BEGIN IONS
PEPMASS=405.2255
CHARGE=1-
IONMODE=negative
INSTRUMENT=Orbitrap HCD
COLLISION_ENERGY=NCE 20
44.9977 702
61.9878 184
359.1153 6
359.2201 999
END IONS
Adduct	[M+HCOO]-
Formula	C18H28N6O2
Precursor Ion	C19H29N6O4-
Smiles	Cn1cc(C(=O)Nc2cnn(CCN3CCOCC3)c2)c(C(C)(C)C)n1
